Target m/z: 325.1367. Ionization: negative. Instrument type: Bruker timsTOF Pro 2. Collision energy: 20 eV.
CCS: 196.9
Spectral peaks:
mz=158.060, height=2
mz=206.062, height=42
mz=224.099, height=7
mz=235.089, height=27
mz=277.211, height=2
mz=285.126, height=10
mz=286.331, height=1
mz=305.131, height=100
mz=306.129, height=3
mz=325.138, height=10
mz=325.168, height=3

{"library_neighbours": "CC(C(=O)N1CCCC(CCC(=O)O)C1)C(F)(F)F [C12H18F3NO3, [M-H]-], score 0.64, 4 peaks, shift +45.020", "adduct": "[M-H]-", "formula": "C16H20F2N2O3", "fragments": "305.131 C16H18FN2O3-; 285.126 C16H17N2O3-; 235.089 C12H12FN2O2-", "rdbe": "7", "smiles": "CC(C)CNC(=O)c1cc(F)c(NC(=O)C2CCCO2)c(F)c1"}
